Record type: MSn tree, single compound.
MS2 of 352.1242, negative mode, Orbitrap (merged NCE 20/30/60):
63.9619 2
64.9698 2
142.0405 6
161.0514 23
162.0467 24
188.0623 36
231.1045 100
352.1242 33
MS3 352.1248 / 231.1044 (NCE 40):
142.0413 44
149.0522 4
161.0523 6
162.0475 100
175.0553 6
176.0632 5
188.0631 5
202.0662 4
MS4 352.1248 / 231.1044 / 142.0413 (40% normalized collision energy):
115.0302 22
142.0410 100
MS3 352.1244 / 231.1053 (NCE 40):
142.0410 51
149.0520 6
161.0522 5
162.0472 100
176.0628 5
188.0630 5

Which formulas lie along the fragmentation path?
C15H19FN5O2S-, minus C3H7NO2S gives C12H12FN4-, minus C4H8FN gives C8H4N3-
What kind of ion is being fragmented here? [M-H]-. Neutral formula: C15H20FN5O2S. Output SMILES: CC(C)NS(=O)(=O)N1CCN(c2ncnc3c(F)cccc23)CC1.
